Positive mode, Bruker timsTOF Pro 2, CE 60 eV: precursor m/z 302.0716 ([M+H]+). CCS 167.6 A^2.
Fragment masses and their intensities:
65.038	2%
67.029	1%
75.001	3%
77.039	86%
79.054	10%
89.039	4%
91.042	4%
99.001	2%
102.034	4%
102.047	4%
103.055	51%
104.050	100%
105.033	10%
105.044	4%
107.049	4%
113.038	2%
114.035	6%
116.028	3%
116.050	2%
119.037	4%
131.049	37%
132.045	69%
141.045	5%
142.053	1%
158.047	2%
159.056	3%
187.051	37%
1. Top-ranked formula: C13H11N5O2S
2. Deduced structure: Cc1nnc(NC(=O)c2cc(-c3ccccc3O)n[nH]2)s1
